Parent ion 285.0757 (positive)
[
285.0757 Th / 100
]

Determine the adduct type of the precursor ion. [M+H]+
Formula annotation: C16H12O5
Which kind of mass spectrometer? Orbitrap ID-X
Energy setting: 20% (normalized)
